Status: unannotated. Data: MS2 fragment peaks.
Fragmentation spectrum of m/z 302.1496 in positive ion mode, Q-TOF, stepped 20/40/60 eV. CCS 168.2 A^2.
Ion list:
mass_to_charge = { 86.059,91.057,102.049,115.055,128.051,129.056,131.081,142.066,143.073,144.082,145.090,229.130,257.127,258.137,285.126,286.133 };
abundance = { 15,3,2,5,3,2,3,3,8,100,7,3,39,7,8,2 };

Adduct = [M+H]+
Neutral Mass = 301.1426
Precursor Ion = C16H20N3O3+
Fragments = 285.126 C16H17N2O3+; 144.082 C10H10N+; 86.059 C4H8NO+
Neutral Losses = H3N (ammonia) to 285.126
Formula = C16H19N3O3
Rdbe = 9
Groups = amide; benzene ring; indole
Smiles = Cc1ccc2c(CC(=O)NC3(C(N)=O)CCOC3)c[nH]c2c1
